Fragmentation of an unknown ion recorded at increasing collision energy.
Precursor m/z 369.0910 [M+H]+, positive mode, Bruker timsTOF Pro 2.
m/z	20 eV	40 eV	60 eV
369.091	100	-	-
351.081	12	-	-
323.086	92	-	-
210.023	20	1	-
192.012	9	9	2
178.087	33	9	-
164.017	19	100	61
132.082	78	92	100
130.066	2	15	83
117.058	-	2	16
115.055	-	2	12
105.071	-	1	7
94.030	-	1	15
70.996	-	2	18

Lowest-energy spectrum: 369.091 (C19H17N2O4S+) on top. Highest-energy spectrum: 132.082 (C9H10N+) on top.
{"fragments": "351.081 C19H15N2O3S+, 323.086 C18H15N2O2S+, 210.023 C9H8NO3S+, 178.087 C10H12NO2+, 164.017 C8H6NOS+, 132.082 C9H10N+, 130.066 C9H8N+, 117.058 C8H7N+", "formula": "C19H16N2O4S", "smiles": "c1ccc2c(c1)CC(C(=O)O)N(C(=O)Cc1csc(-c3ccoc3)n1)C2"}
